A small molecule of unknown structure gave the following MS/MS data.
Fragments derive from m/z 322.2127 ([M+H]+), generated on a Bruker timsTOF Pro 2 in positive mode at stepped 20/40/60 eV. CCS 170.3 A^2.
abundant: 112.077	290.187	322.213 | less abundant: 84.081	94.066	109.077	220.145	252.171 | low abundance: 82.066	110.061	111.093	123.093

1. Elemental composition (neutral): C17H27N3O3
2. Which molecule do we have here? 1-{4-[3-(1-cyclopropyl-1-methoxyethyl)-1,2,4-oxadiazol-5-yl]piperidin-1-yl}butan-1-one
3. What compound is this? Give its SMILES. CCCC(=O)N1CCC(c2nc(C(C)(OC)C3CC3)no2)CC1
